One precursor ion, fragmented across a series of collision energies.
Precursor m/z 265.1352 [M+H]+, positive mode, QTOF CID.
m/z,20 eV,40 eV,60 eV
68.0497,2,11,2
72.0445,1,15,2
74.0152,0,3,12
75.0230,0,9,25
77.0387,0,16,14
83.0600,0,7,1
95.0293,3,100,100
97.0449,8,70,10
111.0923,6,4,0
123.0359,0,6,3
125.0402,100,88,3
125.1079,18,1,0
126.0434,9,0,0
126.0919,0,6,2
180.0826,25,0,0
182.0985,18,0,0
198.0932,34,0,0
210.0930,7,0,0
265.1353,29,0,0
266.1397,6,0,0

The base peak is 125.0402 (C7H6FO+) when the collision energy is low and 95.0293 (C6H4F+) when it is high.
1. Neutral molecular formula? C14H17FN2O2
2. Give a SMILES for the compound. CCN(CC(C)C#N)C(=O)COc1ccc(F)cc1
